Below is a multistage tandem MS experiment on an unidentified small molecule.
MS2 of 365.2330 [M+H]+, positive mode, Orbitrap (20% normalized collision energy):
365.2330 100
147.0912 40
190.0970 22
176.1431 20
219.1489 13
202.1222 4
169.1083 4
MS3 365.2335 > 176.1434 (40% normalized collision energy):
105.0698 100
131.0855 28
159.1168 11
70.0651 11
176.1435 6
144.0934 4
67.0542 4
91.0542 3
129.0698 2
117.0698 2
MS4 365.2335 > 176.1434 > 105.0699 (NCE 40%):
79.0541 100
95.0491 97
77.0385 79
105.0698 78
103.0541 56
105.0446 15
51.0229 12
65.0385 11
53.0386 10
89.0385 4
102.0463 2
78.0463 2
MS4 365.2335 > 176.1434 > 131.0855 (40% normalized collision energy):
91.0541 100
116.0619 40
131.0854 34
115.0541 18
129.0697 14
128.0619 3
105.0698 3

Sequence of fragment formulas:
C22H29N4O+ -(C10H11N3O)-> C12H18N+ -(C4H9N)-> C8H9+
C22H29N4O+ -(C10H11N3O)-> C12H18N+ -(C2H7N)-> C10H11+
Formula	C22H28N4O
Smiles	Cc1ccc(CC2CCCN2C(=O)NC2CCCc3nc(C)ncc32)cc1
